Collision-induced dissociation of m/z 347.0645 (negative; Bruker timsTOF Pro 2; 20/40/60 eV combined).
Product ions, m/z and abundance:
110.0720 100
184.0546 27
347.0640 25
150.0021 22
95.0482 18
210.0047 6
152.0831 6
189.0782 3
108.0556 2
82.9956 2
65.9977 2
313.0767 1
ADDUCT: [M-H]-
CANDIDATE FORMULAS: C15H16N4O2S2 (+0.9 ppm), C20H10F2N2O2 (+2.1 ppm), C9H14Cl2N10O (-3.3 ppm), C14H18ClF5S (-5.8 ppm), C11H18F2O8S (+7.8 ppm); 119 CHNOPSFCl formulas within 10 ppm
FORMULA: C15H16N4O2S2
FRAGMENTS: 210.0047 C9H8NOS2-; 184.0546 C7H10N3OS-; 152.0831 C7H10N3O-; 150.0021 C7H4NOS-; 110.0720 C5H8N3-
SMILES: Cc1cc(NC(=O)CSCc2cc(-c3cccs3)on2)n(C)n1
